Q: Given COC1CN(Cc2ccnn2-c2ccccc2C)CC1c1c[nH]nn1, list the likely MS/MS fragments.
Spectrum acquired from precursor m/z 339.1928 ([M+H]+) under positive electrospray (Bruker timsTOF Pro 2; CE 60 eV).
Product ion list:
127.0548  0.22 | 129.0582  0.52 | 130.0651  0.39 | 143.0734  0.33 | 144.0815  0.95 | 155.0620  0.35 "C10H7N2+" | 156.0690  1.00 "C10H8N2+" | 171.0922  0.37 "C11H11N2+"
Collision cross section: 177.1
